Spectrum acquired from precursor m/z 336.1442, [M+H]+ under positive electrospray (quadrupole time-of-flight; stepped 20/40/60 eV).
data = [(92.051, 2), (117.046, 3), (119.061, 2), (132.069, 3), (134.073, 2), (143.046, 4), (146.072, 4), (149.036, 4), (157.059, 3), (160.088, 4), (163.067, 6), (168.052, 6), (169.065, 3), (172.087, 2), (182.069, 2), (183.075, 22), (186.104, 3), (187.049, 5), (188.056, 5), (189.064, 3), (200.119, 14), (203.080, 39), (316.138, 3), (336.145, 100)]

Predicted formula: C16H16F3N5. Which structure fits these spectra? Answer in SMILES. Cc1ccc(C#N)c(N2CCCC(c3ncc(C(F)(F)F)[nH]3)C2)n1.
